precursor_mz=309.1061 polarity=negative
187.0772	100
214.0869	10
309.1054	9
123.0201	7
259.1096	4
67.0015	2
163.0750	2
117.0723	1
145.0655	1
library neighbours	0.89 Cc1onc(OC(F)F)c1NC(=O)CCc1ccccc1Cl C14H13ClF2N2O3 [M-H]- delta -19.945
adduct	[M-H]-
formula	C15H16F2N2O3
precursor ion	C15H15F2N2O3-
fragments	259.1096 C14H15N2O3-, 214.0869 C13H12NO2-, 123.0201 C5H3N2O2-
smiles	Cc1cccc(CCC(=O)Nc2c(OC(F)F)noc2C)c1
instrument	Bruker timsTOF Pro 2
collision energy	20/40/60 eV combined
ccs	170.3
